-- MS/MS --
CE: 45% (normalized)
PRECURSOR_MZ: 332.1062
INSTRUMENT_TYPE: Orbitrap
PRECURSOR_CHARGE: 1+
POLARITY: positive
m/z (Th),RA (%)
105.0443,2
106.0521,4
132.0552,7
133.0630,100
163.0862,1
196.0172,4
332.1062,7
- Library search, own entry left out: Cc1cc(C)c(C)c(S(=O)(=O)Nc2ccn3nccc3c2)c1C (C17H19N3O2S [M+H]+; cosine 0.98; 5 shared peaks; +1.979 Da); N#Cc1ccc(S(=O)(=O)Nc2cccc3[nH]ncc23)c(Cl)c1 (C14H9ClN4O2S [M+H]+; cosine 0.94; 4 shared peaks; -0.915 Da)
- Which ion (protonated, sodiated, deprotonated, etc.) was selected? [M+H]+
- Which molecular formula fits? C16H17N3O3S
- Annotated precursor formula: C16H18N3O3S+
- Interpreted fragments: 196.0172 C7H6N3O2S+; 133.0630 C7H7N3+; 132.0552 C7H6N3+
- Connectivity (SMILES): CCOc1ccc(S(=O)(=O)Nc2ccn3nccc3c2)cc1C
